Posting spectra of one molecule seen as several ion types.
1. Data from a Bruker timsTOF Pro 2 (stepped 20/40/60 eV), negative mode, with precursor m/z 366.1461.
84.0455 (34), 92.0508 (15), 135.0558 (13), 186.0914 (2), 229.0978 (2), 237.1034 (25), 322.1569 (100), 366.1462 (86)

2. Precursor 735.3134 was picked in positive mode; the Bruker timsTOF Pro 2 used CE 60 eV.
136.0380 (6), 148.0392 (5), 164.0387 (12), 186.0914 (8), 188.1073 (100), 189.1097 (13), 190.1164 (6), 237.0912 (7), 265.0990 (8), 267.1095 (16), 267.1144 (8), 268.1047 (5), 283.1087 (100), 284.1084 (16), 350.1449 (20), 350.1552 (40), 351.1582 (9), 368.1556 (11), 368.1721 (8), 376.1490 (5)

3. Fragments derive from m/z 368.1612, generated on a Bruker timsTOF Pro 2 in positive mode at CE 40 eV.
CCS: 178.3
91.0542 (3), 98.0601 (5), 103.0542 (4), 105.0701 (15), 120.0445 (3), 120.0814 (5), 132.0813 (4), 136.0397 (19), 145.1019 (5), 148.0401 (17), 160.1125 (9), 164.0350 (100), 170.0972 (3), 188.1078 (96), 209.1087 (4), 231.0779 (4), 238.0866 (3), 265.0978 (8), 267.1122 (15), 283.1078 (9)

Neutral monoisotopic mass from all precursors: 367.1534 from 366.1461 as [M-H]-; 367.1531 from 735.3134 as [2M+H]+; 367.1539 from 368.1612 as [M+H]+.
FORMULA	C20H21N3O4
FRAGMENTS	from the [2M+H]+ precursor, 283.1087 C16H15N2O3+, 267.1144 C16H15N2O2+, 265.0990 C16H13N2O2+, 188.1073 C12H14NO+, 186.0914 C12H12NO+
SMILES	Cc1ncc(C(=O)O)cc1C(=O)NCc1ccc(CN2CCCC2=O)cc1
